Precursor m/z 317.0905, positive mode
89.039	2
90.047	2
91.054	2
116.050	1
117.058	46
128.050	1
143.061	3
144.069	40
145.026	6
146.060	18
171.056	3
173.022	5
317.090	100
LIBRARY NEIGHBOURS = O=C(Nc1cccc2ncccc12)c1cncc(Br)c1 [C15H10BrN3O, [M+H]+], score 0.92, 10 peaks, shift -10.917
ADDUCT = [M+H]+
FORMULA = C17H11F3N2O
RDBE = 12
SMILES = O=C(Nc1cccc2cnccc12)c1cccc(C(F)(F)F)c1
INSTRUMENT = Bruker timsTOF Pro 2
COLLISION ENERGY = stepped 20/40/60 eV
CCS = 176.6
